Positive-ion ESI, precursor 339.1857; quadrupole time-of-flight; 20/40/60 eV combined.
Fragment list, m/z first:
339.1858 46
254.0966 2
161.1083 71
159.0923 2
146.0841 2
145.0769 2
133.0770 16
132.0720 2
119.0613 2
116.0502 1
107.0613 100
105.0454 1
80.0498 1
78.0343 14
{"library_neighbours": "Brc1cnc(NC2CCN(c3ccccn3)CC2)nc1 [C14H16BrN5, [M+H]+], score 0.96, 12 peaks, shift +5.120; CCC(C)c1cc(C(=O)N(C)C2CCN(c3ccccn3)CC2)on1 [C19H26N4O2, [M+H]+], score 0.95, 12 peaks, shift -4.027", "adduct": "[M+H]+", "formula": "C16H26N4O2S", "precursor_ion": "C16H27N4O2S+", "fragments": "161.1083 C10H13N2+, 133.0770 C8H9N2+, 107.0613 C6H7N2+, 78.0343 C5H4N+", "smiles": "CN(C1CCN(c2ccccn2)CC1)S(=O)(=O)N1CCCCC1"}
